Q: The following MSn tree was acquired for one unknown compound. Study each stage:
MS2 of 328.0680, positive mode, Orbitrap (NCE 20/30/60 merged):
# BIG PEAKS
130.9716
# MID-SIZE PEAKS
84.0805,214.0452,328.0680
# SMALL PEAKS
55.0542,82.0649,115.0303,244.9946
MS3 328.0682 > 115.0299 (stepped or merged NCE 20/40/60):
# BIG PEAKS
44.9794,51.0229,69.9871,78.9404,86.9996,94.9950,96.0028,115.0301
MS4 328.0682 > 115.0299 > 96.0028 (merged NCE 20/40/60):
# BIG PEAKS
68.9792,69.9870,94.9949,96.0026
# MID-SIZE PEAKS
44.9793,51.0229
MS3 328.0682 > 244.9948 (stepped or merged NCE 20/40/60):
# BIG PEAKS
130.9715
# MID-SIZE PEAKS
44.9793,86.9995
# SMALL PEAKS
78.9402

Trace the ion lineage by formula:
C14H16ClFN3OS+ -(C10H12ClNS)-> C4H4FN2O+
1. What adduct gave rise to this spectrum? [M+H]+
2. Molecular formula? C14H15ClFN3OS
3. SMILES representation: Fc1cnc(OC2CCN(Cc3ccc(Cl)s3)CC2)nc1
4. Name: 2-({1-[(5-chlorothiophen-2-yl)methyl]piperidin-4-yl}oxy)-5-fluoropyrimidine
